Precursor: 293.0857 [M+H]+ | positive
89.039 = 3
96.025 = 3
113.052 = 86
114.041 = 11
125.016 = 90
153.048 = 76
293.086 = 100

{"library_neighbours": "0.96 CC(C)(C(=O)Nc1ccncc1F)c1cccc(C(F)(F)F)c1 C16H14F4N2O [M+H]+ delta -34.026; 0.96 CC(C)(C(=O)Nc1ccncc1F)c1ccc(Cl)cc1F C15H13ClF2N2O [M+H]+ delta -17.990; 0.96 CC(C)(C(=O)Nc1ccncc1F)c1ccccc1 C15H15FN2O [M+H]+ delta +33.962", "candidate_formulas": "C17H18Cl2 (-0.5 ppm), C15H14ClFN2O (+1.9 ppm), C16H17FS2 (+9.8 ppm); 46 CHNOPSFCl formulas within 10 ppm", "formula": "C15H14ClFN2O", "precursor_ion": "C15H15ClFN2O+", "fragments": "113.052 C5H6FN2+; 96.025 C5H3FN+", "smiles": "CC(C)(C(=O)Nc1ccncc1F)c1ccc(Cl)cc1", "instrument": "Bruker timsTOF Pro 2", "collision_energy": "20/40/60 eV combined", "ccs": "169.2"}
